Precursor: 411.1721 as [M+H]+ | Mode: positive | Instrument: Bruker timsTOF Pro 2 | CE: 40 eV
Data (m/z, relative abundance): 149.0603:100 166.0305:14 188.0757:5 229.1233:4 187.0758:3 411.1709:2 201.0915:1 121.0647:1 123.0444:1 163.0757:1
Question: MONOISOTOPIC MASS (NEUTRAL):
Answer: 410.1642
Question: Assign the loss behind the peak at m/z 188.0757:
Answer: C12H15O4
Question: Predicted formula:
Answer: C23H23FN2O4
Question: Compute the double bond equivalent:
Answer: 13
Question: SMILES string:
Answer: NC(=O)c1ccc(F)c(C(=O)N2Cc3cc4c(cc3C3(CCCC3)C2)OCCO4)c1
